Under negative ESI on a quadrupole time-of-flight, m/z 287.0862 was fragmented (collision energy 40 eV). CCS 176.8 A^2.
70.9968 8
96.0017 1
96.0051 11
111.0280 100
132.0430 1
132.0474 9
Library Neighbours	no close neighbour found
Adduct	[M-H]-
Neutral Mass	288.0932
Candidate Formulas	C15H16N2O2S (+0.8 ppm), C10H11F3N6O (-4.1 ppm), C20H13FO (-5.4 ppm), C12H15ClF2N4 (-6.4 ppm); 44 CHNOPSFCl formulas within 10 ppm
Formula	C15H16N2O2S
Fragments	111.0280 C6H7S-; 96.0051 C5H4S-
Smiles	Cc1cc(C(=O)Nc2ccc(CC(N)=O)cc2)sc1C
Name	N-[4-(carbamoylmethyl)phenyl]-4,5-dimethylthiophene-2-carboxamide
